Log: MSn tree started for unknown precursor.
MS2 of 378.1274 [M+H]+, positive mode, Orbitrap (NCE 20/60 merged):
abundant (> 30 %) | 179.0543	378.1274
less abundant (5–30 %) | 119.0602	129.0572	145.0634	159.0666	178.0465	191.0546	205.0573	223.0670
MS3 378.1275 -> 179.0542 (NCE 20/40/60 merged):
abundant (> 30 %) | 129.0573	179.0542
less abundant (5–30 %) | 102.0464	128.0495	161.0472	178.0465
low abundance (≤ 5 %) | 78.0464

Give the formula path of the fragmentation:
C19H14F2N7+ -(C9H7N6)-> C10H7F2N+
- Neutral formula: C19H13F2N7
- What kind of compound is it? Organoheterocyclic compounds / Quinolines and derivatives
- Propose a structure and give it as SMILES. Cn1cc(-c2ccc3nnc(C(F)(F)c4ccc5ncccc5c4)n3n2)cn1
